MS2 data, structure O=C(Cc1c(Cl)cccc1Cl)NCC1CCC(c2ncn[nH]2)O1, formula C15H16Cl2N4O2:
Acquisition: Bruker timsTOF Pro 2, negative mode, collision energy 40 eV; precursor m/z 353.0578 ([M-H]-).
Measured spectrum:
m=108.0574 i=1000 = C5H6N3-, m=158.9770 i=942 = C7H5Cl2-, m=167.0944 i=900 = C7H11N4O-
Collision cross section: 186.7
